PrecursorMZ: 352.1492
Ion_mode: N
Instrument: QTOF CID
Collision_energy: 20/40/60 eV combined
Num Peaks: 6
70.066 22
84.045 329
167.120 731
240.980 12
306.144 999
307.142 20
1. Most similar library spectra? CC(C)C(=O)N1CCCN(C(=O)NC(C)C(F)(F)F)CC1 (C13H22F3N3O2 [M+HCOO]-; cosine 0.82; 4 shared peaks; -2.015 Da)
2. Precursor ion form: [M+HCOO]-
3. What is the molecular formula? C13H20F3N3O2
4. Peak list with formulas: 306.144 C13H19F3N3O2-; 84.045 C4H6NO-
5. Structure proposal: O=C(NCCC(F)(F)F)N1CCCN(C(=O)C2CC2)CC1
